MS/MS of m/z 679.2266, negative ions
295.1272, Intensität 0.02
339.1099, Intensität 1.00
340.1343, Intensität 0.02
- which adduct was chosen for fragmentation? [2M-H]-
- Which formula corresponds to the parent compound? C17H16N4O4
- Instrument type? Bruker timsTOF Pro 2
- Collision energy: 20 eV
- CCS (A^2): 247.6
